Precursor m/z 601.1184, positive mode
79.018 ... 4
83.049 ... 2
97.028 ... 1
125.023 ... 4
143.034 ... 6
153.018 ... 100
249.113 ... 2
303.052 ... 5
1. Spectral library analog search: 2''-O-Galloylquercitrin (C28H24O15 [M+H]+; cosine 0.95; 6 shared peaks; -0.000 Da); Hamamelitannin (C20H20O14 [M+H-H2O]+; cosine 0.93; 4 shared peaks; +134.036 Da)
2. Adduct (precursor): [M+H]+
3. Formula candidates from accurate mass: C28H24O15 (-0.7 ppm), C33H20N4O6S (+1.3 ppm), C16H23F6N8O6PS (+1.4 ppm), C22H30Cl2N2O13 (-2.3 ppm), C19H27Cl2FN8O7S (+4.5 ppm); 522 CHNOPSFCl formulas within 5 ppm
4. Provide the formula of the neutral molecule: C28H24O15
5. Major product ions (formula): 303.052 C15H11O7+; 153.018 C7H5O4+; 143.034 C6H7O4+; 125.023 C6H5O3+; 79.018 C5H3O+
6. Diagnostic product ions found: 153.018 = flavonoid A-ring RDA ion (1,3A+)
7. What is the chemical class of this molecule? Flavonoids / Flavonoid glycosides
8. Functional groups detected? ester; phenol; alcohol; benzene ring
9. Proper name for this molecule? 3''-Galloylquercitrin
10. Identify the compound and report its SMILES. c1c(-c2oc3cc(O)cc(O)c3c(=O)c2OC2OC(C)C(O)C(OC(=O)c3cc(O)c(O)c(O)c3)C2O)ccc(O)c1O
11. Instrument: Orbitrap ID-X
12. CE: 60% (normalized)
